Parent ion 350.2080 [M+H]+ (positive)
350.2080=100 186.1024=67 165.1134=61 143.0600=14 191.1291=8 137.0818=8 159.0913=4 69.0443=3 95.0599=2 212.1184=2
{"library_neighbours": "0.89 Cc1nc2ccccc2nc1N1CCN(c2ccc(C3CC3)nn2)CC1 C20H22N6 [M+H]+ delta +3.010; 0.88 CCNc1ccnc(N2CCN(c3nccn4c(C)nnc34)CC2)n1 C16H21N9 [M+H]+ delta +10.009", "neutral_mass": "349.2015", "candidate_formulas": "C11H27N9O2S (-0.3 ppm), C19H23N7 (-2.2 ppm), C17H32ClNO4 (-3.6 ppm), C12H28N7O3P (+4.6 ppm); 13 CHNOPSFCl formulas within 5 ppm", "formula": "C19H23N7", "precursor_ion": "C19H24N7+", "fragments": "191.1291 C10H15N4+; 186.1024 C11H12N3+; 165.1134 C8H13N4+; 143.0600 C9H7N2+; 137.0818 C6H9N4+", "rdbe": "12", "smiles": "CCNc1ccnc(N2CCN(c3nc4ccccc4nc3C)CC2)n1", "instrument": "Orbitrap ID-X", "collision_energy": "merged NCE 20/45/60"}
